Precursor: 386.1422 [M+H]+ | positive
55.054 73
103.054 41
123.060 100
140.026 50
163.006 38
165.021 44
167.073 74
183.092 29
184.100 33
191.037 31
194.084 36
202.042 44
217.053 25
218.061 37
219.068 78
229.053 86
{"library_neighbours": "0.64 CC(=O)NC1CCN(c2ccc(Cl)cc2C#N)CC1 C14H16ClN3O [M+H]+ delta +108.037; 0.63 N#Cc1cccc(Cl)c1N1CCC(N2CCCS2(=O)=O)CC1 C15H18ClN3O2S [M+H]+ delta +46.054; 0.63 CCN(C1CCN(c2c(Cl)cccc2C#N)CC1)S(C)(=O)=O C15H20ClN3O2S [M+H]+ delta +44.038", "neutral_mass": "385.1357", "formula": "C21H21ClFN3O", "smiles": "N#Cc1cc(Cl)ccc1N1CCC(C(=O)NCCc2ccccc2F)CC1", "instrument": "Orbitrap ID-X", "collision_energy": "NCE 60%"}
